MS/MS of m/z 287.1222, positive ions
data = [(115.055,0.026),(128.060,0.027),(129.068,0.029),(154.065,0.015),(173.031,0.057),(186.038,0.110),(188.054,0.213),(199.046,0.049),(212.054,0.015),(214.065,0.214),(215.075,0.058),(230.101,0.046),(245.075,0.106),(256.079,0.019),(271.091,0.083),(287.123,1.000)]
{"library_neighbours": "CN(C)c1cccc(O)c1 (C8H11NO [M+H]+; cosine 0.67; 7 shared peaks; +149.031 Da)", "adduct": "[M+H]+", "formula": "C16H18N2OS", "fragments": "245.075 C13H13N2OS+; 188.054 C11H10NS+; 186.038 C11H8NS+", "smiles": "s1c(C(=O)NC)cnc1C=Cc1ccc(C(C)C)cc1", "name": "N-methyl-2-{2-[4-(propan-2-yl)phenyl]ethenyl}-1,3-thiazole-5-carboxamide", "instrument": "Bruker timsTOF Pro 2", "collision_energy": "stepped 20/40/60 eV", "ccs": "176.4"}
